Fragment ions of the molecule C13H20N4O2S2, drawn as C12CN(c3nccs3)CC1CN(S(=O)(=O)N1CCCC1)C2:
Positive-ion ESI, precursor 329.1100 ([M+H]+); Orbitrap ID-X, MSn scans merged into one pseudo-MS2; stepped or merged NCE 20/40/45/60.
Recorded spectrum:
1) (44.0494,12%) <C2H6N+>
2) (58.9949,10%)
3) (82.0649,7%) <C5H8N+>
4) (86.0057,5%) <C3H4NS+>
5) (94.0650,5%) <C6H8N+>
6) (113.0167,4%) <C4H5N2S+>
7) (115.0323,6%) <C4H7N2S+>
8) (127.0324,14%) <C5H7N2S+>
9) (151.0323,21%) <C7H7N2S+>
10) (154.0433,4%) <C6H8N3S+>
11) (168.0590,4%) <C7H10N3S+>
12) (182.0747,8%) <C8H12N3S+>
13) (194.0746,4%) <C9H12N3S+>
14) (209.0858,5%)
15) (258.0365,4%) <C9H12N3O2S2+>
16) (329.1100,100%) <C13H21N4O2S2+>
